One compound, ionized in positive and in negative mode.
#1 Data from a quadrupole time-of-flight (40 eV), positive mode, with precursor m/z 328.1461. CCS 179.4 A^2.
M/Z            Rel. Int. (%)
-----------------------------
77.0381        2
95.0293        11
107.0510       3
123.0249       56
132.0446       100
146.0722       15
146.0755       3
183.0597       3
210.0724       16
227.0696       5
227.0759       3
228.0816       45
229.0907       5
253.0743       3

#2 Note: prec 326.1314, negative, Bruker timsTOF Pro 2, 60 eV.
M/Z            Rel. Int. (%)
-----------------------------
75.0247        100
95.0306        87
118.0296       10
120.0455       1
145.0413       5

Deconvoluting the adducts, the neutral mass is 327.1388 from 328.1461 as [M+H]+; 327.1387 from 326.1314 as [M-H]-.
What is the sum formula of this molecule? C18H18FN3O2. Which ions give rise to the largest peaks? from the [M-H]- precursor, 145.0413 C8H5N2O-, 118.0296 C7H4NO-, 95.0306 C6H4F-. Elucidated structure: O=C(NCc1cccc(NC(=O)c2cccc(F)c2)c1)NC1CC1.
